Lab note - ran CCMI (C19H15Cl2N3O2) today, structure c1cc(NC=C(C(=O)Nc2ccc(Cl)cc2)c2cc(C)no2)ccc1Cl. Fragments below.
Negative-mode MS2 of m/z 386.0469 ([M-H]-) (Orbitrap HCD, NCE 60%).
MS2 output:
strong (>30%): 126.0111 [C6H5ClN-] 192.0215
medium (5-30%): 80.0502 [C5H6N-] 135.9953 [C7H3ClN-] 137.0158 [C8H6Cl-] 150.0114 [C8H5ClN-] 156.0451 178.0058 [C9H5ClNO-] 191.0135
